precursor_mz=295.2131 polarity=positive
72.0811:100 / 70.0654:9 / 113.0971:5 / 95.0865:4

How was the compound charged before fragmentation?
[M+H]+
Formula:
C15H26N4O2
Which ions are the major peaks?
113.0971 C7H13O+, 72.0811 C4H10N+, 70.0654 C4H8N+
What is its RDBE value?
5
Output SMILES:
CCC1(C(=O)Nc2ccn(CCN(C)C)n2)CCOCC1
Instrument:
Bruker timsTOF Pro 2
Which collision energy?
40 eV
CCS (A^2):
171.0
